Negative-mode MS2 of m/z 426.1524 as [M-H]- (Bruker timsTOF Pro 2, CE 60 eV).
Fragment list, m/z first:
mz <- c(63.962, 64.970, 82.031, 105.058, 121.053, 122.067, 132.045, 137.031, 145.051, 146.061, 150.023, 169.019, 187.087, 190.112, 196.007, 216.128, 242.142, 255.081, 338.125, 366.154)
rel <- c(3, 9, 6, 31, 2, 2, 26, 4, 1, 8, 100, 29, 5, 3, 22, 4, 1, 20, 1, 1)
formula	C19H29N3O4S2
smiles	Cc1ccc(NC(=O)CN2CCSCCC2C)cc1S(=O)(=O)N1CCOCC1
